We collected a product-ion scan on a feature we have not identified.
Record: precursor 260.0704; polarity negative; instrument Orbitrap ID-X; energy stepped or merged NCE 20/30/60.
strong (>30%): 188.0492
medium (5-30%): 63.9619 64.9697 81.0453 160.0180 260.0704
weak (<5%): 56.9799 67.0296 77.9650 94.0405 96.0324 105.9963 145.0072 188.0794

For [M-H]- the neutral molecule weighs 260.0704 + 1.0073 = 261.0777.
Got 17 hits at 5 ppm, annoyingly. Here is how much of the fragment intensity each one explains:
C10H8FN7O +0.9 ppm, 74%
C8H17ClFNO5 -1.0 ppm, 70%
C6H13F2N3O6 +1.7 ppm, 67%
C9H15N3O4S -2.5 ppm, 100%
C7H9F2N7O2 -3.5 ppm, 74%
C9H15N3O4S explains m/z 64.9697 as HO2S-, a fragment for which C10H8FN7O has no subformula.
Scoring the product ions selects C9H15N3O4S (mass error -2.5 ppm, RDBE 4).
Top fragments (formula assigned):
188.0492 C6H10N3O2S-, loss of C3H4O2
160.0180 C4H6N3O2S-, loss of C5H8O2
81.0453 C4H5N2-, loss of C5H9NO4S
64.9697 HO2S-, loss of C9H13N3O2
63.9619 O2S-, loss of C9H14N3O2
Cleavage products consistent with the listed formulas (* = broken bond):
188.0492 *N(CC)S(=O)(=O)c1cn(C)cn1
160.0180 *N(*)S(=O)(=O)c1cn(C)cn1
81.0453 *c1cn(C)cn1
Solution: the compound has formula C9H15N3O4S and SMILES CCN(CCC(=O)O)S(=O)(=O)c1cn(C)cn1.
